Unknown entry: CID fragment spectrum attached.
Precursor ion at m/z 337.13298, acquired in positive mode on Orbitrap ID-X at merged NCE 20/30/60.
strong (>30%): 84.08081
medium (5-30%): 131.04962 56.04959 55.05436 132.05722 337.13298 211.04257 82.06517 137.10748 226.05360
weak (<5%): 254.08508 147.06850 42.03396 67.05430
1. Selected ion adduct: [M+H]+
2. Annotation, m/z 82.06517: C5H8N+
3. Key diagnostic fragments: 84.08081 = tetrahydropyridinium (piperidine type)
4. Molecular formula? C15H20N4O3S
5. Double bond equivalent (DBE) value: 8
6. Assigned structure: CS(=O)(=O)c1cccc(OCc2cn(C3CCNCC3)nn2)c1
